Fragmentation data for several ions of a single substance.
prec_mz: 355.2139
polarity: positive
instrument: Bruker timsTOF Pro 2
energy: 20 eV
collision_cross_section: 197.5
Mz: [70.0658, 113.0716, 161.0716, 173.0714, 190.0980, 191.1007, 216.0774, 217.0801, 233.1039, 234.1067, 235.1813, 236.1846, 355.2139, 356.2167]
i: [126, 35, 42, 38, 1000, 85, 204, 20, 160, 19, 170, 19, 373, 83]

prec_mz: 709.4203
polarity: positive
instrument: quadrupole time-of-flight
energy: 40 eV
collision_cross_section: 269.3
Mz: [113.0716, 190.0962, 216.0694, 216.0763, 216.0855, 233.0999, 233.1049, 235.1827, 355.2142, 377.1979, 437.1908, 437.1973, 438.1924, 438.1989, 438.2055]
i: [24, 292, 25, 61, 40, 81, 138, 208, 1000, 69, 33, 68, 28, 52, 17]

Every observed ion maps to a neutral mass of 354.2066 from 355.2139 as [M+H]+; 354.2065 from 709.4203 as [2M+H]+.
- Top-ranked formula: C20H26N4O2
- Interpreted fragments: from the [2M+H]+ precursor, 355.2142 C20H27N4O2+; 235.1827 C14H23N2O+; 233.1049 C11H13N4O2+; 216.0763 C11H10N3O2+; 190.0962 C10H12N3O+
- Structure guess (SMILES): N#Cc1ccc(OC2CCN(C(=O)NC3CCC4CCCC4C3)C2)nc1
